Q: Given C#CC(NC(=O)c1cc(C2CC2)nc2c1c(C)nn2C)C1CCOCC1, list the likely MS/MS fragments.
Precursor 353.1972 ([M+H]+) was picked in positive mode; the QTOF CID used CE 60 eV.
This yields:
[[116.052 29], [144.081 43], [171.080 34], [172.088 96], [185.086 25], [186.103 48], [187.111 100], [212.118 26]]
